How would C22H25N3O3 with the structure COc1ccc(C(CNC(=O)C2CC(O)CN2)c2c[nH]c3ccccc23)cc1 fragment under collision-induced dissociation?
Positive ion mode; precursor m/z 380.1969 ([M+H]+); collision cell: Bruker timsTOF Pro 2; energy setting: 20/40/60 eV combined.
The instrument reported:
68.0497 21
86.0602 100
118.0653 5
121.0650 4
133.0651 4
135.0806 3
150.0916 36
159.0920 3
178.0866 2
250.1222 8
263.1395 85
272.1394 4
380.1974 9
Collision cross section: 192.7
